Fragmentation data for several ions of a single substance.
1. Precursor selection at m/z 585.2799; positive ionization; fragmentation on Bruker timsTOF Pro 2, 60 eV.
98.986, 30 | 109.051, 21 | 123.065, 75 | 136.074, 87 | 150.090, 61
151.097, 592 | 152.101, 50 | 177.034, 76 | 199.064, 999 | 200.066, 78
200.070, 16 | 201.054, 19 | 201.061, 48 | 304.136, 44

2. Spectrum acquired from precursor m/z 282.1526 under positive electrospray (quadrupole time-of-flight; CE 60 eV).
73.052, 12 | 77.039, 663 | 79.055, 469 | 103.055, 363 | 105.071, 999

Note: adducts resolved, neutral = 281.1453 from 585.2799 as [2M+Na]+; 281.1453 from 282.1526 as [M+H]+.
1. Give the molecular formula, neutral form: C15H23NO2S
2. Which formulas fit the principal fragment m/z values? from the [M+H]+ precursor, 105.071 C8H9+; 103.055 C8H7+; 79.055 C6H7+; 77.039 C6H5+
3. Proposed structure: Cc1cccc(CS(=O)C(C)C(=O)NC(C)(C)C)c1
4. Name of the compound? N-tert-butyl-2-[(3-methylphenyl)methanesulfinyl]propanamide
